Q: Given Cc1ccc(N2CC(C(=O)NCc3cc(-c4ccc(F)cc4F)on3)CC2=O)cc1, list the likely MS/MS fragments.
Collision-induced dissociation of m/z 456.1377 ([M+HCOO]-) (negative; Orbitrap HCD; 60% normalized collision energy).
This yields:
[MZ:44.998 | intensity:16; MZ:65.998 | intensity:81; MZ:98.024 | intensity:2; MZ:113.020 | intensity:6; MZ:132.025 | intensity:2; MZ:138.015 | intensity:14; MZ:160.020 | intensity:66; MZ:180.026 | intensity:100]
